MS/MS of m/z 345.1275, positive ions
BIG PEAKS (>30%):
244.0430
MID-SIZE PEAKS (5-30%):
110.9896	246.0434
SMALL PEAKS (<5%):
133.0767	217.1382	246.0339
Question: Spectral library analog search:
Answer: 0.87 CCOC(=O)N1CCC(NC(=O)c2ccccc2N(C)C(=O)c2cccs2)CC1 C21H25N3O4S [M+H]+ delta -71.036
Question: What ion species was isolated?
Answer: [M+H]+
Question: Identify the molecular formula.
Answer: C18H20N2O3S
Question: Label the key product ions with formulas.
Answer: 244.0430 C13H10NO2S+, 133.0767 C8H9N2+, 110.9896 C5H3OS+
Question: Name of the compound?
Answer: N-methyl-N-{2-[(oxan-4-yl)carbamoyl]phenyl}thiophene-2-carboxamide
Question: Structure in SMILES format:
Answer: CN(C(=O)c1cccs1)c1ccccc1C(=O)NC1CCOCC1
Question: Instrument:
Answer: Bruker timsTOF Pro 2
Question: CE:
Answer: 20 eV
Question: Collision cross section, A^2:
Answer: 181.9
